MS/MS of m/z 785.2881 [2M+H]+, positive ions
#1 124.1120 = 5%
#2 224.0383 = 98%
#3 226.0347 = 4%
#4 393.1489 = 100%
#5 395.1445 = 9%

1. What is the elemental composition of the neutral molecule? C19H24N2O5S
2. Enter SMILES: O=C(O)C1CC2CCCCC2N1C(=O)c1ccc(N2CCCS2(=O)=O)cc1
3. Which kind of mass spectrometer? Bruker timsTOF Pro 2
4. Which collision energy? 40 eV
5. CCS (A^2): 278.4
